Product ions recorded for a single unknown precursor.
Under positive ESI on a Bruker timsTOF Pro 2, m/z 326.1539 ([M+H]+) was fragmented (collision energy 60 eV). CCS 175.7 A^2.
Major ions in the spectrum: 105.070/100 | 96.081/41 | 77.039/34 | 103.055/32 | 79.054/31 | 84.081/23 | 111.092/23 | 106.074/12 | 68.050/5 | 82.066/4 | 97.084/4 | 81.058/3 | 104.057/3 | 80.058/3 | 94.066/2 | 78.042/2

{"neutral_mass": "325.1460", "precursor_ion": "C15H24N3O3S+", "formula": "C15H23N3O3S", "smiles": "NC(=O)CN1CCC(NS(=O)(=O)CCc2ccccc2)CC1"}
